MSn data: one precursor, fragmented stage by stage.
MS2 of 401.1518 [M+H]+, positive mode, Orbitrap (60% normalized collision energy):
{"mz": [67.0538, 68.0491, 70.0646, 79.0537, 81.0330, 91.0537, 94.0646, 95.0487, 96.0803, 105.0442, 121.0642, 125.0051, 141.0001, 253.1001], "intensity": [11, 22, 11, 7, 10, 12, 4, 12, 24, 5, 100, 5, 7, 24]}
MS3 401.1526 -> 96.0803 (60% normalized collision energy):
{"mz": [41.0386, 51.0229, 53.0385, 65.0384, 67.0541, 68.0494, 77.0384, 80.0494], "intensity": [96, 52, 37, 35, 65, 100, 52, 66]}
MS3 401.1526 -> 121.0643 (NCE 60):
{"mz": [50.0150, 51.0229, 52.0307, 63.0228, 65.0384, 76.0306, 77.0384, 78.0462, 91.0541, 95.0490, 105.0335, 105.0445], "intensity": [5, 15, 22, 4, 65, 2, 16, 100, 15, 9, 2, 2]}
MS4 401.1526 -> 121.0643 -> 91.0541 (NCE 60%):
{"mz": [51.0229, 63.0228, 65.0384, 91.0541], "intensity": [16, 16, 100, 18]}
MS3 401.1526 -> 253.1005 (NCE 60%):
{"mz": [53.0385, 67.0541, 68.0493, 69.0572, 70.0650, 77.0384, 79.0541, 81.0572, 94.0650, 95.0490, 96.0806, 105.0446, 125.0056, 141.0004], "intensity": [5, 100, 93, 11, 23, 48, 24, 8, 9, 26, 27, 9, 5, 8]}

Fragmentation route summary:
C21H25N2O4S+ -(C15H15NO4S)-> C6H10N+
C21H25N2O4S+ -(C13H16N2O3S)-> C8H9O+ -(CH2O)-> C7H7+
C21H25N2O4S+ -(C9H8O2)-> C12H17N2O2S+
1. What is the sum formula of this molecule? C21H24N2O4S
2. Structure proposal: COc1cccc(CC(=O)N2CC3CC2CC3NS(=O)(=O)c2ccccc2)c1
